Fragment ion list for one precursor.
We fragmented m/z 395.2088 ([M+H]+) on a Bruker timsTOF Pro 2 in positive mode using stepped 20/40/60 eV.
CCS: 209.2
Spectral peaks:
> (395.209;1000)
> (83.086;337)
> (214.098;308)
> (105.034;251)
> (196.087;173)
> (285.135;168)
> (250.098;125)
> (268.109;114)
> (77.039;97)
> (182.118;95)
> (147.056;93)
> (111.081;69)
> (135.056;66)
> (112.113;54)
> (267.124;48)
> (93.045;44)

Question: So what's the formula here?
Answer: C22H26N4O3
Question: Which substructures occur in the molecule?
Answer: amide; benzene ring; pyridine
Question: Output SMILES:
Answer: c1ccccc1C(=O)Nc1ccc(NC(=O)CCNC(=O)C2CCCCC2)cn1
Question: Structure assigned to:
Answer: N-{5-[3-(cyclohexylformamido)propanamido]pyridin-2-yl}benzamide
